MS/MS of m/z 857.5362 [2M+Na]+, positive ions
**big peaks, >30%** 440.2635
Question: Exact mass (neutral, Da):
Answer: 417.2740
Question: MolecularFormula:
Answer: C22H35N5O3
Question: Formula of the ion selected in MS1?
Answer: C44H70N10NaO6+
Question: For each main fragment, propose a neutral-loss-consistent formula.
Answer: 440.2635 C22H35N5NaO3+
Question: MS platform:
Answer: Bruker timsTOF Pro 2
Question: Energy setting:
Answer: 60 eV
Question: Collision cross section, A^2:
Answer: 285.6
